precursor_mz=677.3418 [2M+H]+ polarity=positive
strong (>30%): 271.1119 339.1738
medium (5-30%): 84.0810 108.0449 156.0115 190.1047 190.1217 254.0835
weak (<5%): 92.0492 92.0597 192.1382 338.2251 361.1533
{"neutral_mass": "338.1664", "formula": "C17H26N2O3S", "precursor_ion": "C34H53N4O6S2+", "fragments": "339.1738 C17H27N2O3S+, 254.0835 C12H16NO3S+, 190.1217 C12H16NO+, 156.0115 C6H6NO2S+, 84.0810 C5H10N+", "smiles": "CC(C)CCC(=O)Nc1ccc(S(=O)(=O)NC2CCCC2)cc1", "name": "N-[4-(cyclopentylsulfamoyl)phenyl]-4-methylpentanamide", "instrument": "Bruker timsTOF Pro 2", "collision_energy": "stepped 20/40/60 eV", "ccs": "276.4"}
